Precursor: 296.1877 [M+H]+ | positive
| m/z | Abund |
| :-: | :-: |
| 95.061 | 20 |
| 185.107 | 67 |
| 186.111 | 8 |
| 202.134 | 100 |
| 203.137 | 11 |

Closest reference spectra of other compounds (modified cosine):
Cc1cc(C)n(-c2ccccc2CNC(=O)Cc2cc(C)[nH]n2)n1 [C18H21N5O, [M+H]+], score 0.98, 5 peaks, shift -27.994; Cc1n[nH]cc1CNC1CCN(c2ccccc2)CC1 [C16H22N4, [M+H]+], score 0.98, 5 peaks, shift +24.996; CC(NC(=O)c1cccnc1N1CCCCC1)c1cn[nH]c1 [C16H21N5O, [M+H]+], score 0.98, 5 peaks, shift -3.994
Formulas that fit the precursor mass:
C17H21N5 (+2.5 ppm), C16H26ClN3 (-3.7 ppm), C13H29NO4S (-4.4 ppm), C12H27FN3O2P (-7.0 ppm); 15 CHNOPSFCl formulas within 10 ppm
Formula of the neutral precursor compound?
C17H21N5
Translate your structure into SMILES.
Cc1n[nH]cc1CNC1CCCN(c2ccccc2C#N)C1
Instrument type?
Bruker timsTOF Pro 2
CE:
20 eV
Collision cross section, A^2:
171.1
